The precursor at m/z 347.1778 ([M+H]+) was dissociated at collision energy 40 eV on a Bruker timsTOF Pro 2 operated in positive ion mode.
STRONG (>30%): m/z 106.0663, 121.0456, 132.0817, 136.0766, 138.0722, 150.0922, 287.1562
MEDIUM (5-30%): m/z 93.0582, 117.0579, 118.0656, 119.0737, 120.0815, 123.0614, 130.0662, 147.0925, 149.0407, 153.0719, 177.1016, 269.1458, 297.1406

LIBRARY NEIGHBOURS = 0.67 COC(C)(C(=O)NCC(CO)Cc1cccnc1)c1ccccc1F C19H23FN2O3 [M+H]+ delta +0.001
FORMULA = C19H23FN2O3
PRECURSOR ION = C19H24FN2O3+
GROUPS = amide, alcohol, methoxy, benzene ring, pyridine, aryl fluoride
SMILES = COC(C)(C(=O)NCC(CO)Cc1ccncc1)c1ccccc1F
